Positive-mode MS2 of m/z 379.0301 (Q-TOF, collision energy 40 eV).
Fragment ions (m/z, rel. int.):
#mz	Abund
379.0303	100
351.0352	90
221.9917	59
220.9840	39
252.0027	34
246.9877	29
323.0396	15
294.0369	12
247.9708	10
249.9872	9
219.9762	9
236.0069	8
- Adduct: [M+H]+
- MONOISOTOPIC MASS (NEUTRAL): 378.0215
- what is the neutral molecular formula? C16H15BrN2O4
- Inferred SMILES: Cc1cc(C(=O)N2CCOC(C(=O)O)C2)c2cc(Br)ccc2n1
